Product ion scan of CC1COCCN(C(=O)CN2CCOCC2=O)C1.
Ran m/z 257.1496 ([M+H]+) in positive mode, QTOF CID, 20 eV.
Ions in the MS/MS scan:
intense (above 30% of base peak):
114.0554 [C5H8NO2+], 142.0507 [C6H8NO3+]
moderate (5-30%):
86.0610 [C4H8NO+], 116.1076 [C6H14NO+]
faint (below 5%):
257.1504 [C12H21N2O4+]
